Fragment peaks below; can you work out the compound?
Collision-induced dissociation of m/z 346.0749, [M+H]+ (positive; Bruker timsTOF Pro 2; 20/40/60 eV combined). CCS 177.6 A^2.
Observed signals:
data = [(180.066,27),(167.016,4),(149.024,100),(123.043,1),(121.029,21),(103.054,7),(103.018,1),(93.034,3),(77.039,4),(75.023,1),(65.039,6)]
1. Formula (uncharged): C17H15NO5S
2. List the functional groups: carboxylic acid; amide; benzene ring
3. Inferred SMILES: CN(C(=O)c1ccc(C(=O)O)cc1)C1CS(=O)(=O)c2ccccc21
